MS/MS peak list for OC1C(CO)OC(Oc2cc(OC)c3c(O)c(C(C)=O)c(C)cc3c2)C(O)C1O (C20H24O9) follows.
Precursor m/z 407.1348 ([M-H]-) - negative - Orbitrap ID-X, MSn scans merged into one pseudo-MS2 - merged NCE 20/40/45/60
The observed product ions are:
(131.050, 336)
(159.045, 298)
(215.035, 403)
(215.071, 560) C13H11O3-
(229.050, 320) C13H9O4-
(230.058, 839) C13H10O4-
(244.074, 344) C14H12O4-
(245.082, 999) C14H13O4-
